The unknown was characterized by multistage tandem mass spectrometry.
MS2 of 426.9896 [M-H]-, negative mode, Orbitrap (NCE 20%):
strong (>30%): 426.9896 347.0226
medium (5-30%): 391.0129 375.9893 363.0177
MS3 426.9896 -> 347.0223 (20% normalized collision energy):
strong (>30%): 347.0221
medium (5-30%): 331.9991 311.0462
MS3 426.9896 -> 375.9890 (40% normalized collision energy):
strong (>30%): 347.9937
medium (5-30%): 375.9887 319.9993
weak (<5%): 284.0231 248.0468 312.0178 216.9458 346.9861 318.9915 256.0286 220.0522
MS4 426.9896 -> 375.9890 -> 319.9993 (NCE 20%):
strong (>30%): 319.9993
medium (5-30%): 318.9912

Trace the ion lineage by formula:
C19H14Cl3O5- -(CHClO2)-> C18H13Cl2O3-
C19H14Cl3O5- -(CH4Cl)-> C18H10Cl2O5- -(C2O2)-> C16H10Cl2O3-
FORMULA: C19H15Cl3O5
NP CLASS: Polyketides; Aromatic polyketides; Depsidones
SMILES: CC=C(C)c1c(Cl)c(O)c(C)c2c1Oc1c(Cl)c(O)c(Cl)c(C)c1C(=O)O2
NAME: Ustin
REPORTED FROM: Aspergillus nidulans, Aspergillus unguis
